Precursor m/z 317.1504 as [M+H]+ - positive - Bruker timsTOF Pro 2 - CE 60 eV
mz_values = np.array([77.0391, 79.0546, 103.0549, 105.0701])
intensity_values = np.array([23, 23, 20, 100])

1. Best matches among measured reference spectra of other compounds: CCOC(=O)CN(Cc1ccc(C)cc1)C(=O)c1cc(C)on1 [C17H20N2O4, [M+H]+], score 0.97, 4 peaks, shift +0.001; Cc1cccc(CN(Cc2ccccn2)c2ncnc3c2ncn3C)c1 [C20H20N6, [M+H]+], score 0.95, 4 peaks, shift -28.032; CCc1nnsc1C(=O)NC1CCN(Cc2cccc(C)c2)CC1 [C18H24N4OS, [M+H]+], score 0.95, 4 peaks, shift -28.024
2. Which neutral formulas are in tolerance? C12H23F3N2O2S (-0.3 ppm), C17H26ClFS (+1.1 ppm), C9H22ClFN6O3 (+1.7 ppm), C17H20N2O4 (+2.6 ppm), C15H17FN6O (-5.3 ppm); 45 CHNOPSFCl formulas within 10 ppm
3. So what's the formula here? C17H20N2O4
4. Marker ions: 77.0391 = phenyl
5. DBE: 9
6. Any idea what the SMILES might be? Cc1ccc(CN2CC(C(=O)NC3(C(=O)O)CC3)CC2=O)cc1
